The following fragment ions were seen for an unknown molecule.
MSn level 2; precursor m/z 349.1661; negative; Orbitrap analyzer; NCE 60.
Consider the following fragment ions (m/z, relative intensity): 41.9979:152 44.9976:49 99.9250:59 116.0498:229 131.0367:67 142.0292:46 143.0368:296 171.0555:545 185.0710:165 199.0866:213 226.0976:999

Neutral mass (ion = [M-H]-): 349.1661 + 1.0073 = 350.1734 Da.
Neutral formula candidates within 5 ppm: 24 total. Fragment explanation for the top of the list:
C10H20F2N10O2 -1.4 ppm, 77%
C13H19FN10O +1.8 ppm, 96%
C20H22N4O2 -2.6 ppm, 98%
Result: C20H22N4O2 explains the most MS/MS signal at -2.6 ppm, RDBE 12.
Fragment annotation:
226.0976 C13H12N3O-, loss of C7H9NO
199.0866 C12H11N2O-, loss of C8H10N2O
185.0710 C11H9N2O-, loss of C9H12N2O
171.0555 C10H7N2O-, loss of C10H14N2O
116.0498 C8H6N-, loss of C12H15N3O2
Matched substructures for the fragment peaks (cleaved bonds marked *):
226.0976 *N1CCN(C(=O)c2c[nH]c3ccccc23)CC1
116.0498 *c1c[nH]c2ccccc12
Everything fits 3-{4-[(6-METHOXYPYRIDIN-3-YL)METHYL]PIPERAZINE-1-CARBONYL}-1H-INDOLE, C20H22N4O2, SMILES COc1ccc(CN2CCN(C(=O)c3c[nH]c4ccccc34)CC2)cn1.
